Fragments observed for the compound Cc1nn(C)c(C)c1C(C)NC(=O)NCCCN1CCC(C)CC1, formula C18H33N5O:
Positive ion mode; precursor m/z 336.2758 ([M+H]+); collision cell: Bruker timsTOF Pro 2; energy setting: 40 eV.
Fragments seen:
101.072 25
111.093 145
112.113 21
137.108 999
140.144 28
157.171 20
183.150 551
